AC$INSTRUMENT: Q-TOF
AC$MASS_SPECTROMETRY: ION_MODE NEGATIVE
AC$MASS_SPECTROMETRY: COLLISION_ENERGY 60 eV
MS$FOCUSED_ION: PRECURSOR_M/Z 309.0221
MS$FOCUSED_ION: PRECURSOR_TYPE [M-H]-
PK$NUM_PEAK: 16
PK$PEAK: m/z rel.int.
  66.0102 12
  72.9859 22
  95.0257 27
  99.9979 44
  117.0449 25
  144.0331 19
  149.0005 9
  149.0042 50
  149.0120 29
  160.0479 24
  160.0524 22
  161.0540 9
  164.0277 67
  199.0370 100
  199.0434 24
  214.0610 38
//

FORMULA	C12H11ClN4O2S
SMILES	CC(NC(=O)c1ccccc1Cl)C(=O)Nc1nncs1
